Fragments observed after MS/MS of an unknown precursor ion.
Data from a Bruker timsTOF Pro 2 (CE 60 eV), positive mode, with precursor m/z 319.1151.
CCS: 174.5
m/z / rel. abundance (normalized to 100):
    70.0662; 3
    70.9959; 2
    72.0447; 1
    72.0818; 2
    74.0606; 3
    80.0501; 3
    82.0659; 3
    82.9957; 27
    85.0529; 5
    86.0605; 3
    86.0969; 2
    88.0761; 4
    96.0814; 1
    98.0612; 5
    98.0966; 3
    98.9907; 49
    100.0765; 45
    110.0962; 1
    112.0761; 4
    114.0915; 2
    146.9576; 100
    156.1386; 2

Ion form [M+H]+; neutral M computed as 319.1151 - 1.0073 = 318.1078.
Exam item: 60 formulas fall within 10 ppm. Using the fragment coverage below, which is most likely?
C12H22Cl2F2N2O +0.3 ppm, 64%
C11H22ClF2N2O2P +0.9 ppm, 99%
C9H19FN2O9 +1.1 ppm, 64%
C13H22N2O3S2 +2.0 ppm, 100%
C10H20F2N2O5S +5.4 ppm, 71%
Equal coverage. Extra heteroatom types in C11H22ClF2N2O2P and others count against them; C13H22N2O3S2 stands (+2.0 ppm, RDBE 4).
Diagnostic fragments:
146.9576 C4H3O2S2+, loss of C9H20N2O
100.0765 C5H10NO+, loss of C8H13NO2S2; methylene-morpholinium
98.0612 C5H8NO+, loss of C8H15NO2S2
85.0529 C4H7NO+, loss of C9H16NO2S2
82.9957 C4H3S+, loss of C9H20N2O3S
Bond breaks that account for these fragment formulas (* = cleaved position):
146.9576 *S(=O)(=O)c1cccs1
85.0529 *C1CN(*)CCO1
82.9957 *c1cccs1
These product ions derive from CC(C)CN1CCOC(CNS(=O)(=O)c2cccs2)C1, molecular formula C13H22N2O3S2.
